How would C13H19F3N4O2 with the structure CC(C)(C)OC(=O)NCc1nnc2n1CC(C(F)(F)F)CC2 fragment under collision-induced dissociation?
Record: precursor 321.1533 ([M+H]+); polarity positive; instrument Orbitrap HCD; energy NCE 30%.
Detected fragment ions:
idx	Product m/z	intensity	Annotation
1	265.091	999	C9H12F3N4O2+
2	221.101	212	C8H12F3N4+
3	204.075	138	C8H9F3N3+
4	192.074	24	C7H9F3N3+
